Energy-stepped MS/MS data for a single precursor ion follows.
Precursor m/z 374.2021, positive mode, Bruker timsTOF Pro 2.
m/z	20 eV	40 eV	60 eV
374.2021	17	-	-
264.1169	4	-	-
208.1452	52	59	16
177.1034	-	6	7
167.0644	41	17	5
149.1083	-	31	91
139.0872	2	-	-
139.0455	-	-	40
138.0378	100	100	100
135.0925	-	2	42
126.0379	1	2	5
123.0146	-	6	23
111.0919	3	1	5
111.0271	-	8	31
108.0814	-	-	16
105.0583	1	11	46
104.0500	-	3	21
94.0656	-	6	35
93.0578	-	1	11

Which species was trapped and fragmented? [M+H]+. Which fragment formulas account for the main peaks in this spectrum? 208.1452 C11H18N3O+, 167.0644 C8H11N2S+, 149.1083 C9H13N2+, 139.0455 C7H9NS+, 138.0378 C7H8NS+, 135.0925 C8H11N2+, 123.0146 C6H5NS+, 108.0814 C7H10N+. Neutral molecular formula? C19H27N5OS. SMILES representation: Cc1nn(C)c(C)c1C1C(CNCc2cnc(C3CC3)s2)CC(=O)N1C.
